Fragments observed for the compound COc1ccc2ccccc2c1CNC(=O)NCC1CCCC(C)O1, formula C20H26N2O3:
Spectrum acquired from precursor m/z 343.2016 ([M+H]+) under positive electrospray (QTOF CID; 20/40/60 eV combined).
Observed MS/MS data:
INTENSE, > 30 %	130.1231 [C7H16NO+] 141.0703 [C11H9+] 171.0808 [C12H11O+]
MODERATE, 5–30 %	95.0861 [C7H11+] 115.0547 [C9H7+] 156.1023 [C8H14NO2+] 185.1288 [C9H17N2O2+] 343.2025 [C20H27N2O3+]
FAINT, ≤ 5 %	74.0245 112.1127 [C7H14N+] 113.0969 [C7H13O+] 128.0623 [C10H8+] 143.0858 [C11H11+]
